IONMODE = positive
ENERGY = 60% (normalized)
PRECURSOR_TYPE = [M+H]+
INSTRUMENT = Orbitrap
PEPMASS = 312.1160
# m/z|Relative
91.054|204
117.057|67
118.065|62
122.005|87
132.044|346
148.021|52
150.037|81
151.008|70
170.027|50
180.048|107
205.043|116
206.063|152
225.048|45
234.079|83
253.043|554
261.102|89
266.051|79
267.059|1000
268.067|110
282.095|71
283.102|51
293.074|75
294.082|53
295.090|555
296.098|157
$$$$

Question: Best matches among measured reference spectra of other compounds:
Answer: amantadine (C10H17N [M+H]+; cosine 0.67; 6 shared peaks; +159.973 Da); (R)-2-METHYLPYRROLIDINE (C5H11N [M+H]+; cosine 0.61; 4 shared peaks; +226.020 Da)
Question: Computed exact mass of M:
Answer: 311.1092
Question: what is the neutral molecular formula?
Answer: C17H17N3OS
Question: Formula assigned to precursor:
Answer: C17H18N3OS+
Question: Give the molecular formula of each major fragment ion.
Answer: 296.098 C17H16N2OS+, 295.090 C17H15N2OS+, 268.067 C15H12N2OS+, 267.059 C15H11N2OS+, 266.051 C15H10N2OS+, 253.043 C14H9N2OS+, 205.043 C10H9N2OS+, 91.054 C7H7+
Question: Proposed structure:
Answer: n1c(Cc2ccccc2)n(N)c(=O)c2c3c(sc12)CCCC3
